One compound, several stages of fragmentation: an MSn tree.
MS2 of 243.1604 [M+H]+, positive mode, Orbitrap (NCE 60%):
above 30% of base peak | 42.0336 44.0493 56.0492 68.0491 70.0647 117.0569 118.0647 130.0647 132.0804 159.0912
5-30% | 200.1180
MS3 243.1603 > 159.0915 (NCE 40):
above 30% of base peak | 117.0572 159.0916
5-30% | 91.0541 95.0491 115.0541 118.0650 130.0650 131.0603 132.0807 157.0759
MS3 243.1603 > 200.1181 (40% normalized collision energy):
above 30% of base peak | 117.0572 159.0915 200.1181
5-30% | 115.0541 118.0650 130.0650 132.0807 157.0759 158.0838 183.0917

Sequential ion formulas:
C14H19N4+ -(C4H8N2)-> C10H11N2+
C14H19N4+ -(C2H5N)-> C12H14N3+
Provide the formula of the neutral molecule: C14H18N4. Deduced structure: c1ccccc1-n1nc(C)cc1N1CCNCC1.
